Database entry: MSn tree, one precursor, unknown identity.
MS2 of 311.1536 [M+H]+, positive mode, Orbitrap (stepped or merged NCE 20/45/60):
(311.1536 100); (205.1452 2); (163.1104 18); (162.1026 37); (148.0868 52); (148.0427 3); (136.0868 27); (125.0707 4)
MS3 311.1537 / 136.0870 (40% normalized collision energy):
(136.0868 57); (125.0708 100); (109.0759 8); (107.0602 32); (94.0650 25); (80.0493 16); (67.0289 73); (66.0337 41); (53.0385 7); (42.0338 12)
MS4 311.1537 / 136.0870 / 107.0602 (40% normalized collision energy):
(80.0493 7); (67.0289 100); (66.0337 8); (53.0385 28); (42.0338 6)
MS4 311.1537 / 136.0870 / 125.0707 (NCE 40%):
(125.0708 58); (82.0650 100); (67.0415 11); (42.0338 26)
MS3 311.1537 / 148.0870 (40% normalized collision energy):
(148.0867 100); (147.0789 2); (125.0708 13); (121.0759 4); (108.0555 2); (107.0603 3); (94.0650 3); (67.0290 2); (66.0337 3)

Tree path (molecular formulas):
C14H23N4O2S+, minus C7H13NO2S gives C7H10N3+, minus CH3N gives C6H7N2+
C14H23N4O2S+, minus C6H13NO2S gives C8H10N3+
1. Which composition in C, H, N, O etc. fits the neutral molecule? C14H22N4O2S
2. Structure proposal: N1(c2nc(C)cc(C)n2)CC(CN(C)S(=O)(=O)C2CC2)C1
